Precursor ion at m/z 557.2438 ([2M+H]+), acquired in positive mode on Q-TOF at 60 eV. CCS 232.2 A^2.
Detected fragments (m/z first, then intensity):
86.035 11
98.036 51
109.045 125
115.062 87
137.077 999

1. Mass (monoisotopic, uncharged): 278.1179
2. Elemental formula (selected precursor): C26H31F2N8O4+
3. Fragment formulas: 137.077 C9H10F+; 115.062 C3H7N4O+; 109.045 C7H6F+
4. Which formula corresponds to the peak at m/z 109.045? C7H6F+
5. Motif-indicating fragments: 109.045 = fluorobenzyl
6. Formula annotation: C13H15FN4O2
7. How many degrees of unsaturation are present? 8
8. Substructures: amide, benzene ring, aryl fluoride
9. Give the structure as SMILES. c1(CNC(=O)C(C)(C)c2ccc(F)cc2)n[nH]c(=O)[nH]1
